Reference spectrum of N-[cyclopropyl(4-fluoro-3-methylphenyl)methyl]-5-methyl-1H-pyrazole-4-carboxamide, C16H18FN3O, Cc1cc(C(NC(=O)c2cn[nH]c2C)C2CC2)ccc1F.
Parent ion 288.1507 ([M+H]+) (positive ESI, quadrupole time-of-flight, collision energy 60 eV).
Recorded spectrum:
(68.014 75)
(77.040 271)
(82.053 60) = C4H6N2+
(83.030 53)
(83.061 155) = C4H7N2+
(97.045 53) = C6H6F+
(101.040 53)
(103.055 306)
(109.044 393) = C7H6F+
(115.055 283) = C9H7+
(123.061 999) = C8H8F+
(127.055 150) = C10H7+
(128.063 384)
(133.046 622) = C9H6F+
(135.061 74) = C9H8F+
(146.053 267) = C10H7F+
(147.061 555) = C10H8F+
(148.068 280) = C10H9F+
CCS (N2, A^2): 181.4
